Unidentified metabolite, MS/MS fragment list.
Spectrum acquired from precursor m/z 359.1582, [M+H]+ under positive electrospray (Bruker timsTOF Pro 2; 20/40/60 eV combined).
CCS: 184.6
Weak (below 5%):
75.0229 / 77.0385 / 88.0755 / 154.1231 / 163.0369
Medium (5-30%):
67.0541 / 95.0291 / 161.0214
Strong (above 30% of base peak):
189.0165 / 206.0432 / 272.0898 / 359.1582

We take [M+H]+, so the intact neutral weighs 359.1582 - 1.0073 = 358.1509 Da.
Elemental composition C17H21F3N2O3 (+1.4 ppm, RDBE 7), picked from 74 formulas within 10 ppm.
Fragment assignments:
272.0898 C13H13F3NO2+, loss of C4H9NO
206.0432 C8H7F3NO2+, loss of C9H15NO
189.0165 C8H4F3O2+, loss of C9H18N2O
161.0214 C7H4F3O+, loss of C10H18N2O2
67.0541 C5H7+, loss of C12H15F3N2O3
Substructure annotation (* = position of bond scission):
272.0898 *C1CCCC1NC(=O)c1ccc(OC(F)(F)F)cc1
206.0432 *NC(=O)c1ccc(OC(F)(F)F)cc1
189.0165 *C(=O)c1ccc(OC(F)(F)F)cc1
161.0214 *c1ccc(OC(F)(F)F)cc1
Thus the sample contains N-[(1R,2S)-2-(3-hydroxypyrrolidin-1-yl)cyclopentyl]-4-(trifluoromethoxy)benzamide (C17H21F3N2O3), drawn as C1C(O)CCN1C1CCCC1NC(=O)c1ccc(OC(F)(F)F)cc1.
No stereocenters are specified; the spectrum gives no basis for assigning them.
